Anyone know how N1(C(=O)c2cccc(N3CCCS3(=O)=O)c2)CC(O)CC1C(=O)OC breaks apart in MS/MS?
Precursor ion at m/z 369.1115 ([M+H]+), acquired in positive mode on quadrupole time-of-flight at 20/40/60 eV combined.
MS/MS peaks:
strong (>30%): 224.038 [C10H10NO3S+]
medium (5-30%): 104.050 [C7H6N+] 105.070 117.058 [C8H7N+] 132.081 [C9H10N+] 196.043 [C9H10NO2S+] 226.036 309.091 [C14H17N2O4S+] 369.112 [C16H21N2O6S+]
weak (<5%): 128.071 [C6H10NO2+] 132.045 [C8H6NO+] 337.086 [C15H17N2O5S+]
